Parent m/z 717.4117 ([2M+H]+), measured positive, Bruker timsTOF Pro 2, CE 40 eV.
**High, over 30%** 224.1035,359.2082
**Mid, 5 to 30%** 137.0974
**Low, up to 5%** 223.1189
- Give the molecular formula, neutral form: C19H26N4O3
- Which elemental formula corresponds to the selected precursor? C38H53N8O6+
- Which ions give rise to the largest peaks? 359.2082 C19H27N4O3+; 223.1189 C10H15N4O2+; 137.0974 C9H13O+
- Compound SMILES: Cc1noc(C2CC(=O)N(C3CN(C(=O)C=C4CCC(C)CC4)C3)C2)n1
